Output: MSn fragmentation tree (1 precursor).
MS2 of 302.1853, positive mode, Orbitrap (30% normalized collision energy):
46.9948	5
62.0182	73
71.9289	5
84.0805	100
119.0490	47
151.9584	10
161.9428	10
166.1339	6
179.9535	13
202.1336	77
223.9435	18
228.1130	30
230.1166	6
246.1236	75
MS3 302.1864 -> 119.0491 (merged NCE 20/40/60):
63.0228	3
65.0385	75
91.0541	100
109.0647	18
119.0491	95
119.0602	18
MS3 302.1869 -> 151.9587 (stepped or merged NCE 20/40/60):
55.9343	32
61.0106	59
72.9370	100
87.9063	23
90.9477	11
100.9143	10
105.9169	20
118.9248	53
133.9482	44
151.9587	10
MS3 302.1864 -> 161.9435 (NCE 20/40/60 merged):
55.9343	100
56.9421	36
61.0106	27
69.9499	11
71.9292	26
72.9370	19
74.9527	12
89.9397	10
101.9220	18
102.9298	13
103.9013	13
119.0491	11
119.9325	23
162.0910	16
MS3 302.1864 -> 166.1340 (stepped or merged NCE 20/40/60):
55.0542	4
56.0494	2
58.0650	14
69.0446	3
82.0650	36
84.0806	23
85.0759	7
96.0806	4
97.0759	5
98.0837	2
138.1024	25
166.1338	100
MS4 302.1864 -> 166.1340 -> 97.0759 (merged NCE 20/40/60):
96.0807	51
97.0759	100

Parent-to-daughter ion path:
C17H24N3O2+ -(C9H17N3O)-> C8H7O+
C17H24N3O2+ -(C8H8O2)-> C9H16N3+ -(C4H7N)-> C5H9N2+
Which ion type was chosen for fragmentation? [M+H]+. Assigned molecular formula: C17H23N3O2. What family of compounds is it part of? Benzenoids > Benzene and substituted derivatives > Toluenes. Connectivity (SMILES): Cc1ccc(C(=O)N2CCN(C(=O)CN3CCCC3)C2)cc1.
